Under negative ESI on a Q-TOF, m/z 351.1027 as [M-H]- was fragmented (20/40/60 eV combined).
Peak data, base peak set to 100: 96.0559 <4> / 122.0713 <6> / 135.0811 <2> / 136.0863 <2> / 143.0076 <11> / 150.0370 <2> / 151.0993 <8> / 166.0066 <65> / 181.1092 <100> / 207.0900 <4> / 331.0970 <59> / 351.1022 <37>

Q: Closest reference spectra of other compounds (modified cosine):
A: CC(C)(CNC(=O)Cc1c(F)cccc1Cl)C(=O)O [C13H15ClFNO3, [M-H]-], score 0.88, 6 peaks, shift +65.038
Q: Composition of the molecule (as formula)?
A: C16H18ClFN4O2
Q: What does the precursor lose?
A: FH (hydrogen fluoride) to 331.0970
Q: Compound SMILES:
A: Cc1nnc(C2OCCC2CNC(=O)Cc2c(F)cccc2Cl)[nH]1
